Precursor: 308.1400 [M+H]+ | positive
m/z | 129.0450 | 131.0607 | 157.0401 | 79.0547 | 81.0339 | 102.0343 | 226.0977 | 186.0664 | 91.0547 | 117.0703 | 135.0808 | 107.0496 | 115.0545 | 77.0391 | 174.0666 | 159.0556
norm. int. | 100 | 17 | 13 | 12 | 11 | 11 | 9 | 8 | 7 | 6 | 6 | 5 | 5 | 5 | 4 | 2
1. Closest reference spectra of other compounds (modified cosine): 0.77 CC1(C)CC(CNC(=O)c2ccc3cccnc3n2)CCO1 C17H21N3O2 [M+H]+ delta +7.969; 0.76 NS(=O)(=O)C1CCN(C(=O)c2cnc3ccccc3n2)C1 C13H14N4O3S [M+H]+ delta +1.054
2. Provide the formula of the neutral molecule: C18H17N3O2
3. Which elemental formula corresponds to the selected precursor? C18H18N3O2+
4. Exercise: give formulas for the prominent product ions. 226.0977 C13H12N3O+; 186.0664 C10H8N3O+; 157.0401 C9H5N2O+; 131.0607 C8H7N2+; 129.0450 C8H5N2+; 102.0343 C7H4N+; 81.0339 C5H5O+; 79.0547 C6H7+
5. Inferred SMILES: O=C(c1nncc2ccccc12)N1CCCCC1c1ccco1
6. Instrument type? Bruker timsTOF Pro 2
7. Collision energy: 40 eV
8. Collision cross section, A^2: 168.2
